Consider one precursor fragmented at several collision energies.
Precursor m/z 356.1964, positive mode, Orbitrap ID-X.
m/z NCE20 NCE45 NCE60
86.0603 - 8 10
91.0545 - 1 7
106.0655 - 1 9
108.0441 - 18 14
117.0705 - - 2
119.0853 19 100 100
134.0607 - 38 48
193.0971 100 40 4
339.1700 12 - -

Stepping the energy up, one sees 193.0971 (C10H13N2O2+) lose its lead to 119.0853 (C9H11+).
ADDUCT	[M+NH4]+
FRAGMENTS	339.1700 C20H23N2O3+, 193.0971 C10H13N2O2+, 134.0607 C8H8NO+, 119.0853 C9H11+, 108.0441 C6H6NO+, 86.0603 C4H8NO+
FORMULA	C20H22N2O3
SMILES	CNC(=O)C1CN(C(=O)Cc2cc(C)ccc2C)c2ccccc2O1
